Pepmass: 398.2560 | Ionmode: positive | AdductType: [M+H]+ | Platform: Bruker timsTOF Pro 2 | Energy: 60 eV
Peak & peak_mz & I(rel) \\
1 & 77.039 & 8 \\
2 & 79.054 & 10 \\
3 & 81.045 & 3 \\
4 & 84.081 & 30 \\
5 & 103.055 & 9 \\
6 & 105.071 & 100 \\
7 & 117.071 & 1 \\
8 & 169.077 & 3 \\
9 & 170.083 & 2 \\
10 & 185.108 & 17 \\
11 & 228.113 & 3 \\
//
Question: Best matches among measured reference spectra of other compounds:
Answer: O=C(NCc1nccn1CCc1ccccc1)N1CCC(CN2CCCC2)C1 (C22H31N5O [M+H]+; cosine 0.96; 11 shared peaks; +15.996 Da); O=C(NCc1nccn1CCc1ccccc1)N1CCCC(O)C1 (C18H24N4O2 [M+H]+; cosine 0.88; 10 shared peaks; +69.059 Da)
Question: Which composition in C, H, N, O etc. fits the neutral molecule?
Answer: C22H31N5O2
Question: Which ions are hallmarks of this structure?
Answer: 77.039 = phenyl
Question: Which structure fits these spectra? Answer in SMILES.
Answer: O=C(NCc1nccn1CCc1ccccc1)N1CCCC1CN1CCOCC1
